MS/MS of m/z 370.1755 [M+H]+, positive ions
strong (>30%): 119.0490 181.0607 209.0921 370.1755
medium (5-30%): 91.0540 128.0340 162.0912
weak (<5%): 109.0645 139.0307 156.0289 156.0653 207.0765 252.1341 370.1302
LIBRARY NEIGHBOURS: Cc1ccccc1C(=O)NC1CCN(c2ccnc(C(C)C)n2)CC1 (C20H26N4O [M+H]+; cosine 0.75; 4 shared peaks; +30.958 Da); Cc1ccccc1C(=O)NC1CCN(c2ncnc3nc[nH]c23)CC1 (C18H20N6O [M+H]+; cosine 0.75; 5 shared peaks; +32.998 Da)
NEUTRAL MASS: 369.1689
FORMULA: C20H23N3O4
SMILES: CCOc1cn2c(cc1=O)C(=O)N(CCNC(=O)c1ccccc1C)CC2
INSTRUMENT: Orbitrap ID-X
COLLISION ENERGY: stepped or merged NCE 20/45/60
